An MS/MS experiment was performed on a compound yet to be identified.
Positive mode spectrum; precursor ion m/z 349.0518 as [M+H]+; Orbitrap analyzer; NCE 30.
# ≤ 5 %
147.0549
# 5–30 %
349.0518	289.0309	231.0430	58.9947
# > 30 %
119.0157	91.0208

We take [M+H]+, so the intact neutral weighs 349.0518 - 1.0073 = 348.0445 Da.
The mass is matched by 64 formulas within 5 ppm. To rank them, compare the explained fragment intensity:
C14H13N4O3PS -0.2 ppm, 100%
C15H13ClN4O2S -0.7 ppm, 100%
C13H9FN6O3S +1.3 ppm, 100%
C12H16N2O6S2 -1.3 ppm, 100%
C10H10F2N6O4S -2.0 ppm, 100%
Both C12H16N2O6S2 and C15H13ClN4O2S rationalize the MS/MS pattern to the same extent, and the correct formula is C15H13ClN4O2S (-0.7 ppm, RDBE 11).
Annotated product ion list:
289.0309 C13H10ClN4S+, loss of C2H4O2
231.0430 C11H8ClN4+, loss of C4H6O2S
119.0157 C4H7O2S+, loss of C11H7ClN4
91.0208 C3H7OS+, loss of C12H7ClN4O
58.9947 C2H3S+, loss of C13H11ClN4O2
Here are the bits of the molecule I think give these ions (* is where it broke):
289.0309 *C(C)Sc1ccc2nnc(-c3ccc(Cl)cc3)n2n1
231.0430 *c1ccc2nnc(-c3ccc(Cl)cc3)n2n1
119.0157 *SC(C)C(=O)OC
91.0208 *SC(C)C(*)=O
The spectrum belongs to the C15H13ClN4O2S compound COC(=O)C(C)Sc1ccc2nnc(-c3ccc(Cl)cc3)n2n1.
